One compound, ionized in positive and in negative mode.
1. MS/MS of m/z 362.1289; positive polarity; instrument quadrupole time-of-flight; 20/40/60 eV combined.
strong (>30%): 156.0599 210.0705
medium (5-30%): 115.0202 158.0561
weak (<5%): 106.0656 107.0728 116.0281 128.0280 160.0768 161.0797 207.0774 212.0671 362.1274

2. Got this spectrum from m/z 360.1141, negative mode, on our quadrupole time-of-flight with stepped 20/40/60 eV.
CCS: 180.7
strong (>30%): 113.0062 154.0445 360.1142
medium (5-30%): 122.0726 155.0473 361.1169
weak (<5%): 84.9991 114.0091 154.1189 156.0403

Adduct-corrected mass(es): 361.1216 from 362.1289 as [M+H]+, 361.1214 from 360.1141 as [M-H]-.
- Which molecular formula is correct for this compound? C16H19N5O3S
- Fragment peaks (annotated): from the [M-H]- precursor, 154.0445 C6H8N3S-; 122.0726 C6H8N3-; 84.9991 C3H3NS-
- Annotation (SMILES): C(CSc1nnc(C)n1CC=C)C(=O)Nc1cccc([N+](=O)[O-])c1C
